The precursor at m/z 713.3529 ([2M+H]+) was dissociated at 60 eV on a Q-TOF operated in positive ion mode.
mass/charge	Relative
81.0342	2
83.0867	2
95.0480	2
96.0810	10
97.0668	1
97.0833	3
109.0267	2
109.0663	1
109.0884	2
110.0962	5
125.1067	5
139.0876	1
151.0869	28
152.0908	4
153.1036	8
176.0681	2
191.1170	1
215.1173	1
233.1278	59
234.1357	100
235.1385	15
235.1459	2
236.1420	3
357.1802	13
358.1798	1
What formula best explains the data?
C20H24N2O4
Predicted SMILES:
COc1ccccc1OCc1ccc(C(=O)N2CC3CCN(C)C3C2)o1
Name:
rac-(3aR,6aR)-5-{5-[(2-methoxyphenoxy)methyl]furan-2-carbonyl}-1-methyl-octahydropyrrolo[3,4-b]pyrrole
